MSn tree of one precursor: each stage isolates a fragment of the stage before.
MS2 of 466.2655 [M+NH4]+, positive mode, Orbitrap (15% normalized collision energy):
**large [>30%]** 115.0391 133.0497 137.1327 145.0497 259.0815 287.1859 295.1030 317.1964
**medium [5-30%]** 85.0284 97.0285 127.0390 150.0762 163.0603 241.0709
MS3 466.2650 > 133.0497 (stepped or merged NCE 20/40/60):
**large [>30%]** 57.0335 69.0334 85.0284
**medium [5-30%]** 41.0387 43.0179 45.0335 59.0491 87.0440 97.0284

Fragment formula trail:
C21H40NO10+ -(C16H31NO6)-> C5H9O4+
formula: C21H36O10
smiles: CC1(C)C2CCC(COC3OC(COC4OCC(O)(CO)C4O)C(O)C(O)C3O)C1C2
